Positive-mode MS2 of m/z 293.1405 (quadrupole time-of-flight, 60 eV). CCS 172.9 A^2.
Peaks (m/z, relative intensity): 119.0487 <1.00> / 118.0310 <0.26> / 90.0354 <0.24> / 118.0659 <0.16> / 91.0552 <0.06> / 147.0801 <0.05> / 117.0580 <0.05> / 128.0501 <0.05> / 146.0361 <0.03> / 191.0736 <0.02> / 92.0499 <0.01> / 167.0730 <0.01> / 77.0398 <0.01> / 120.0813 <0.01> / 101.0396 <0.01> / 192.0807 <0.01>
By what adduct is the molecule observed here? [M+H]+
What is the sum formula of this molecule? C17H16N4O
SMILES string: CCn1nnc2cc(C(=O)N3CCc4ccccc43)ccc21
